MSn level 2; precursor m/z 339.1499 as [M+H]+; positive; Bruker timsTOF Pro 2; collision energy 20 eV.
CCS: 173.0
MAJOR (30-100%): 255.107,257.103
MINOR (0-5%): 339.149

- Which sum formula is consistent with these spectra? C15H20ClFN6
- Structural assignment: CC(c1nnnn1C)N1CCN(Cc2ccc(F)cc2Cl)CC1
